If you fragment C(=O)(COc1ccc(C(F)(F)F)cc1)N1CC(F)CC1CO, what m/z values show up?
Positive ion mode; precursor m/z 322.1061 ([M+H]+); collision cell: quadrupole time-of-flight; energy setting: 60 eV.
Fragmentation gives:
strong (>30%): 145.026
medium (5-30%): 80.049 82.065 95.029 102.071 127.036
weak (<5%): 68.049 86.040 100.056 101.064 130.066
Collision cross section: 171.2
